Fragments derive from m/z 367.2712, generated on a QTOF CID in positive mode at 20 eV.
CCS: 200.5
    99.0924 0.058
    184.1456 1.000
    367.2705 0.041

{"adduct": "[M+H]+", "formula": "C19H34N4O3", "groups": "amide; tertiary amine; urea; piperazine", "smiles": "C(C(C)C)C1OCCCC1NC(=O)N1CCN(CC(=O)NC2CC2)CC1"}
